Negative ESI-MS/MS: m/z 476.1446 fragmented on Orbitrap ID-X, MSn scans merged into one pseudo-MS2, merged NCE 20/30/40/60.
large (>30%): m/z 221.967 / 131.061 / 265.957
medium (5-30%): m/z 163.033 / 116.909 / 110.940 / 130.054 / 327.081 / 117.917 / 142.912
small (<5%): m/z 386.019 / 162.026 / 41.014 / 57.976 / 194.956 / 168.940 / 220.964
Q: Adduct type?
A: [M+Cl]-
Q: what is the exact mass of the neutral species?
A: 441.1756
Q: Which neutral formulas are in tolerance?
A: C21H30ClFN3O2P (+0.9 ppm), C20H31N3O4S2 (-0.9 ppm), C24H23N7S (+3.7 ppm), C16H32Cl2F3N3O3 (-4.7 ppm); 85 CHNOPSFCl formulas within 5 ppm
Q: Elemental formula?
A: C20H31N3O4S2
Q: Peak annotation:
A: 57.976 CNS-
Q: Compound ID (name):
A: 1-{[4-(DIMETHYLCARBAMOYL)THIOPHEN-2-YL]SULFONYL}-N-(4-METHYLCYCLOHEXYL)PIPERIDINE-4-CARBOXAMIDE
Q: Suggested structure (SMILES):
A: CC1CCC(NC(=O)C2CCN(S(=O)(=O)c3cc(C(=O)N(C)C)cs3)CC2)CC1
